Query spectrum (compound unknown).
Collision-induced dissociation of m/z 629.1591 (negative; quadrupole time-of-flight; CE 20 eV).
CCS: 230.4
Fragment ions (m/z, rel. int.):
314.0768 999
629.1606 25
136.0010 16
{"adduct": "[2M-H]-", "formula": "C13H12F3N3O3", "smiles": "CC(C)(NC(=O)c1cncc(O)c1)c1cc(C(F)(F)F)on1", "name": "5-hydroxy-N-{2-[5-(trifluoromethyl)-1,2-oxazol-3-yl]propan-2-yl}pyridine-3-carboxamide"}
